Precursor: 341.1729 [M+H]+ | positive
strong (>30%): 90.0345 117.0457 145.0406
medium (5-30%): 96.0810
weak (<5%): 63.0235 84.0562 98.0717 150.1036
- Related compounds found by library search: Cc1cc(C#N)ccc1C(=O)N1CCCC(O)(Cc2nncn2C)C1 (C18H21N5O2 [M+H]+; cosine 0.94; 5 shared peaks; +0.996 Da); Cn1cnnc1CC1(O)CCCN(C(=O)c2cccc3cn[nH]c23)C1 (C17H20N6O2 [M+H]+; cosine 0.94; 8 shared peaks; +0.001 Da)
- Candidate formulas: C22H25FS (-1.4 ppm), C17H20N6O2 (+2.5 ppm), C16H25ClN4O2 (-2.9 ppm); 49 CHNOPSFCl formulas within 10 ppm
- Which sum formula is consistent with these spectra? C17H20N6O2
- Name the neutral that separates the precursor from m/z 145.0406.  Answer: C9H16N4O
- Unsaturation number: 11
- functional_groups: amide; alcohol; benzene ring; piperidine; pyrazole
- Assigned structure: Cn1cnnc1CC1(O)CCCN(C(=O)c2cccc3[nH]ncc23)C1
- Instrument: Bruker timsTOF Pro 2
- Collision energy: 60 eV
- Collision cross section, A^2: 179.1
